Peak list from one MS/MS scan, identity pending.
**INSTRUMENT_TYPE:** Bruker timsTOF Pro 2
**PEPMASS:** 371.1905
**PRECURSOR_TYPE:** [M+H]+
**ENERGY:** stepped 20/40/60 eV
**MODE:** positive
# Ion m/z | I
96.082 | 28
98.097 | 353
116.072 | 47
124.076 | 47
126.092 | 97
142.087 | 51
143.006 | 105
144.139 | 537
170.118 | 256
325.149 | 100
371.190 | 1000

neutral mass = 370.1823
precursor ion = C19H29ClFN2O2+
fragments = 170.118 C9H16NO2+, 144.139 C8H18NO+, 98.097 C6H12N+
formula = C19H28ClFN2O2
rdbe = 6
groups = urea, benzene ring, piperidine, aryl fluoride, aryl chloride
smiles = CC(C)(CNC(=O)N1CCCC(COCC)C1)c1cccc(Cl)c1F
name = N-[2-(3-chloro-2-fluorophenyl)-2-methylpropyl]-3-(ethoxymethyl)piperidine-1-carboxamide
